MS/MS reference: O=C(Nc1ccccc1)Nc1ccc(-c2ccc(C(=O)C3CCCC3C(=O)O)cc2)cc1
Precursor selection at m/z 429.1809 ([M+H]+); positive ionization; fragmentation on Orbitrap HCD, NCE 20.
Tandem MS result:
big peaks, > 30 %: 94.065 [C6H8N+] 429.181 [C26H25N2O4+]. mid-size peaks, 5–30 %: 310.144 [C19H20NO3+]. small peaks, ≤ 5 %: 196.075 [C13H10NO+] 315.114 [C20H15N2O2+].
